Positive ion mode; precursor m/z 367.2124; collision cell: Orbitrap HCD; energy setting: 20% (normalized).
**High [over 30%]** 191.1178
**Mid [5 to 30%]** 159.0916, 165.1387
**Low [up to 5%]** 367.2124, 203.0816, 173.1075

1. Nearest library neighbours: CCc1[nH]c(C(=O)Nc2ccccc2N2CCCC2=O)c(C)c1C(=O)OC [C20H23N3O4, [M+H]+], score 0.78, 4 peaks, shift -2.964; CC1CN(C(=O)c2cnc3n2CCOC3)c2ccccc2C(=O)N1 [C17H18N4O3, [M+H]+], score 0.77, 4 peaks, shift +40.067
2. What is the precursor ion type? [M+H]+
3. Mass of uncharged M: 366.2056
4. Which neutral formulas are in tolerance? C21H26N4O2 (-1.2 ppm), C13H28ClFN8O (-2.0 ppm), C18H32F2O3S (+3.0 ppm), C16H29F3N4S (-3.8 ppm), C14H31FN6S2 (+4.3 ppm); 21 CHNOPSFCl formulas within 5 ppm
5. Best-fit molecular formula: C21H26N4O2
6. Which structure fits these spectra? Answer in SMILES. Cn1cc(C(=O)NCCC2C(=O)Nc3ccccc32)c(C2CCCCC2)n1
